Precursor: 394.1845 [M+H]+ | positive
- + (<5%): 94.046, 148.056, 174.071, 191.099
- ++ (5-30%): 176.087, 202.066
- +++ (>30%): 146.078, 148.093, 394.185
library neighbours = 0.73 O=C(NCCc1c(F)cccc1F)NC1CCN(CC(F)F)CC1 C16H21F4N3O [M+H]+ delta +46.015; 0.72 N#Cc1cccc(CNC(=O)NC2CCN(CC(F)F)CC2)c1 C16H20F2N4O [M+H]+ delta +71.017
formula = C19H22F3N5O
smiles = O=C(NC1CCN(CC(F)F)CC1)c1nnn(-c2ccc(F)cc2)c1C1CC1
instrument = Orbitrap ID-X
collision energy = NCE 20%
